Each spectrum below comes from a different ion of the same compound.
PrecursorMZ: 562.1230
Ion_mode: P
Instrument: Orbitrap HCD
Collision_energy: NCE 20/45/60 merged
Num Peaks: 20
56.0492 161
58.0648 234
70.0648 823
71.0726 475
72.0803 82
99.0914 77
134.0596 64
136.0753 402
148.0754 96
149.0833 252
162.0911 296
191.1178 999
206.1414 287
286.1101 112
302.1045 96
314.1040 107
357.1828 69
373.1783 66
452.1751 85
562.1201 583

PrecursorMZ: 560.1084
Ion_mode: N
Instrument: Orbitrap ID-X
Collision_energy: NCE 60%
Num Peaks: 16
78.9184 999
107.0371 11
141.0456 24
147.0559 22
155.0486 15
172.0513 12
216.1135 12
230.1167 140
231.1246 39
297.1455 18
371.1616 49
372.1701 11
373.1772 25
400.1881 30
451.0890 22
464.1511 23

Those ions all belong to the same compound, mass 561.1157 from 562.1230 as [M+H]+, 561.1157 from 560.1084 as [M-H]-.
Molecular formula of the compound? C23H28BrN7O3S. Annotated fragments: from the [M+H]+ precursor, 191.1178 C11H15N2O+; 162.0911 C10H12NO+; 136.0753 C8H10NO+; 71.0726 C4H9N+; 70.0648 C4H8N+. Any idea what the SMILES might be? N1(C)CCN(c2ccc(Nc3ncc(Br)c(Nc4ccccc4S(=O)(=O)NC)n3)c(OC)c2)CC1. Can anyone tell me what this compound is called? ALK inhibitor 1.
